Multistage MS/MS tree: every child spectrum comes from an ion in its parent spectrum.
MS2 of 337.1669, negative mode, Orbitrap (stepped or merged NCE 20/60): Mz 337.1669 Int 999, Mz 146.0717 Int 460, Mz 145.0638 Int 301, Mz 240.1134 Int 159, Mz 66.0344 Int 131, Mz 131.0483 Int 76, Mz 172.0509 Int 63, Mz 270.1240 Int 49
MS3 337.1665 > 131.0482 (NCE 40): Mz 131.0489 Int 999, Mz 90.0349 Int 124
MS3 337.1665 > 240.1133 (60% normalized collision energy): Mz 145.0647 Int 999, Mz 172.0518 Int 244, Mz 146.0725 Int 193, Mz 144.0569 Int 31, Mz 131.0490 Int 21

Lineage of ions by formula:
C19H21N4O2- -(C12H16NO2)-> C7H5N3-
C19H21N4O2- -(C5H7NO)-> C14H14N3O-
1. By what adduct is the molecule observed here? [M-H]-
2. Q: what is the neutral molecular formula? C19H22N4O2
3. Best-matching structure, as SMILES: c12ccc(NC(=O)CC3(n4cccc4)CCOCC3)cc1[nH]c(C)n2
